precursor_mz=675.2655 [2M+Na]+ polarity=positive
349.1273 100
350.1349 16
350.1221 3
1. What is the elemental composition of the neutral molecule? C17H18N4O3
2. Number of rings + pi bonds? 11
3. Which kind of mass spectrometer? Bruker timsTOF Pro 2
4. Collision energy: 20 eV
5. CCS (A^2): 243.2
